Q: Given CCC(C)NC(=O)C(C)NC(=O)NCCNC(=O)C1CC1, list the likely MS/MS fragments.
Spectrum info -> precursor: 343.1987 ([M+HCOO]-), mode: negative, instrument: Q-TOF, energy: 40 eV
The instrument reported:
87.056:2[C3H7N2O-] 126.093:6[C7H12NO-] 127.088:23[C6H11N2O-] 143.119:100[C7H15N2O-] 169.098:9[C8H13N2O2-]
CCS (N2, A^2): 183.1
